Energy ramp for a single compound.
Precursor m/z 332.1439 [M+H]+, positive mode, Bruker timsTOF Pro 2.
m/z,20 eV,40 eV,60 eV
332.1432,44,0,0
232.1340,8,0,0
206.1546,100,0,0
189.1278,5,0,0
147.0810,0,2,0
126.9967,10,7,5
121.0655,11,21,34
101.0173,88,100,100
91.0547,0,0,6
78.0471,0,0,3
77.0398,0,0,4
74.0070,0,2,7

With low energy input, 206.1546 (C13H20NO+) is the prominent product ion; with high energy input, 101.0173 (C3H5N2S+) is.
1. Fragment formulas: 206.1546 C13H20NO+, 121.0655 C8H9O+, 101.0173 C3H5N2S+
2. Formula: C17H21N3O2S
3. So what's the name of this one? 2-(4-methoxyphenyl)-N-(1,3-thiazol-2-yl)azepane-1-carboxamide
4. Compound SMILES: COc1ccc(C2CCCCCN2C(=O)Nc2nccs2)cc1
